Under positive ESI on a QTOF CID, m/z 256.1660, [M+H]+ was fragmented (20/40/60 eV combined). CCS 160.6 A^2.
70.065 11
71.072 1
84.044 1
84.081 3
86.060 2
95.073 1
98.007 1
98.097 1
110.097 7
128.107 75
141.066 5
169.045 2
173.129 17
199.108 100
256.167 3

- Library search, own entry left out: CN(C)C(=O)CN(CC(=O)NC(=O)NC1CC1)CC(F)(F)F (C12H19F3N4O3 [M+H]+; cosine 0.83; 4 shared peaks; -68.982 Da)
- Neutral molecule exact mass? 255.1583
- Which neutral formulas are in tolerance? C12H21N3O3 (+1.7 ppm), C10H23F2N3S (+2.5 ppm), C9H22FN3O4 (-2.8 ppm), C12H24ClF2N (+8.6 ppm), C12H21F4N (-9.0 ppm); 7 CHNOPSFCl formulas within 10 ppm
- Based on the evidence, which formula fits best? C12H21N3O3
- Please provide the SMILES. CC1CN(CC(=O)NC(=O)NC2CC2)CC(C)O1
- Compound: 3-cyclopropyl-1-[2-(2,6-dimethylmorpholin-4-yl)acetyl]urea
